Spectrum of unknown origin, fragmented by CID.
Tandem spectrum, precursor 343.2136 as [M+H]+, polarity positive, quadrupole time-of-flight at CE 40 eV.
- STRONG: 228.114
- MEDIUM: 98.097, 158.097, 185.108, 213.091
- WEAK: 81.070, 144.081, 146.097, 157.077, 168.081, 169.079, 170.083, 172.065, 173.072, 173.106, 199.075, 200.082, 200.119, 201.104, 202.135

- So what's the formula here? C19H26N4O2
- Structure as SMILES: CCc1c(NC(=O)NC2CCCCC2O)cnn1-c1ccccc1C
